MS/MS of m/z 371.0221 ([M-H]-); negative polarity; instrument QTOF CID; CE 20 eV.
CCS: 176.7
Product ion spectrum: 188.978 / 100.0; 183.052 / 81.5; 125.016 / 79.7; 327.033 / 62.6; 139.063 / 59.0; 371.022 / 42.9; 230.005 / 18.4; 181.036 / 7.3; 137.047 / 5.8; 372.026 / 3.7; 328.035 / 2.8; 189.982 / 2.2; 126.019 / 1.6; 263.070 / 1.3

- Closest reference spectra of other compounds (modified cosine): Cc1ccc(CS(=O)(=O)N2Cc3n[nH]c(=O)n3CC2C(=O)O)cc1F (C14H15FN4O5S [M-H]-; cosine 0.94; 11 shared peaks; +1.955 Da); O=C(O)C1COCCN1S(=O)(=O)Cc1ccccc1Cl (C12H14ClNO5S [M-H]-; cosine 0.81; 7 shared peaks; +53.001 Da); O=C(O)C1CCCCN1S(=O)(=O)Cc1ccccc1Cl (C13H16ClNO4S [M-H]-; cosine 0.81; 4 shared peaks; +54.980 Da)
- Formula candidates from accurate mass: C13H13ClN4O5S (-0.4 ppm), C10H4F4N10S (+4.4 ppm), C14H8N6O5S (+4.5 ppm), C10H16F4O6S2 (-8.2 ppm); 186 CHNOPSFCl formulas within 10 ppm
- Formula: C13H13ClN4O5S
- Formula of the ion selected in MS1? C13H12ClN4O5S-
- Label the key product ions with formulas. 188.978 C7H6ClO2S-; 183.052 C6H7N4O3-; 125.016 C7H6Cl-
- Which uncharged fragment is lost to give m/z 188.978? C6H6N4O3
- Annotated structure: O=C(O)C1Cn2c(n[nH]c2=O)CN1S(=O)(=O)Cc1ccccc1Cl
